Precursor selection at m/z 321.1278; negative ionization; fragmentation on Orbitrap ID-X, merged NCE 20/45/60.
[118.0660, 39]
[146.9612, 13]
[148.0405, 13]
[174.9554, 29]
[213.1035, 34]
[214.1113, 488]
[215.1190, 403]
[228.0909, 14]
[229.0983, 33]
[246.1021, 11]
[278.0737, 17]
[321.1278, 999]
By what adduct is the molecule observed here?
[M-H]-
Possible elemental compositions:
C16H22N2O3S (-0.1 ppm), C16H19F5O (-1.6 ppm), C13H23FN2O4S (-3.7 ppm); 21 CHNOPSFCl formulas within 5 ppm
Provide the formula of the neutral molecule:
C16H22N2O3S
In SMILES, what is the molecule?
CC(C)S(=O)(=O)Nc1ccc2c(c1)CN(C(=O)C1CC1)CC2
